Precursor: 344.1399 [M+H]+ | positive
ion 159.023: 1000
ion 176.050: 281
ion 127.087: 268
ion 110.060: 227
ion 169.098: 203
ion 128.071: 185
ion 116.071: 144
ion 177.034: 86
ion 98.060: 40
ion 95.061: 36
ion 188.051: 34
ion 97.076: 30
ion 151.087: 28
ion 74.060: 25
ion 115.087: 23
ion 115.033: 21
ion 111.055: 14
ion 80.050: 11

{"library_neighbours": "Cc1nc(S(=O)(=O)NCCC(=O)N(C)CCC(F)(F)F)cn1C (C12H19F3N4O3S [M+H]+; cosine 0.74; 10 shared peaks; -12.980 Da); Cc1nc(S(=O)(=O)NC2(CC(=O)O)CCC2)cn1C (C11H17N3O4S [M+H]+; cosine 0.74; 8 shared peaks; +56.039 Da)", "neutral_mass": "343.1314", "candidate_formulas": "C13H21N5O4S (+3.5 ppm), C12H20F3N3O5 (-8.4 ppm), C14H22N3O5P (+8.5 ppm); 60 CHNOPSFCl formulas within 10 ppm", "formula": "C13H21N5O4S", "precursor_ion": "C13H22N5O4S+", "fragments": "169.098 C8H13N2O2+, 127.087 C6H11N2O+, 110.060 C6H8NO+", "smiles": "CC(=O)N1CC(NC(=O)CCNS(=O)(=O)c2cn(C)c(C)n2)C1", "instrument": "Bruker timsTOF Pro 2", "collision_energy": "40 eV", "ccs": "172.1"}
